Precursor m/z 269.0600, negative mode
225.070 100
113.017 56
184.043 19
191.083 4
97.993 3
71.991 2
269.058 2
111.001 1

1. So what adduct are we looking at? [M-H]-
2. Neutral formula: C11H14N2O4S
3. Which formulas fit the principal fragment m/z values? 225.070 C10H13N2O2S-, 113.017 C4H5N2S-
4. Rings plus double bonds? 6
5. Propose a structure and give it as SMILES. C1CCC(C(=O)NCc2nc(C(=O)O)cs2)OC1
6. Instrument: Bruker timsTOF Pro 2
7. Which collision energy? stepped 20/40/60 eV
8. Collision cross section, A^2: 184.2
